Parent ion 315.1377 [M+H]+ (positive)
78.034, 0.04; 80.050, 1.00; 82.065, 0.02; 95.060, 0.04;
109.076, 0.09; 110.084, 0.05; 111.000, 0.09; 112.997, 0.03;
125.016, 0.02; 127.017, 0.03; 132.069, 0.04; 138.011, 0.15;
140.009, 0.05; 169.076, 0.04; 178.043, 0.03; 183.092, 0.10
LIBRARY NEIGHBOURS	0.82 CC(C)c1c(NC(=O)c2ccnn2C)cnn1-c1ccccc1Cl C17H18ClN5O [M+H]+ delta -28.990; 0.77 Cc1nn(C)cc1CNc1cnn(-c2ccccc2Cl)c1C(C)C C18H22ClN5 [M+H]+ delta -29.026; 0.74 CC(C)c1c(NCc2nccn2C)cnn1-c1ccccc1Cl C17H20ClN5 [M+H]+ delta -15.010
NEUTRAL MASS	314.1298
FORMULA	C17H19ClN4
FRAGMENTS	183.092 C12H11N2+, 169.076 C11H9N2+, 111.000 C6H4Cl+, 110.084 C6H10N2+, 109.076 C6H9N2+, 95.060 C5H7N2+, 80.050 C5H6N+, 78.034 C5H4N+
SMILES	CC(C)c1c(NCc2cc[nH]c2)cnn1-c1ccccc1Cl
INSTRUMENT	Bruker timsTOF Pro 2
COLLISION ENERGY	60 eV
CCS	173.7
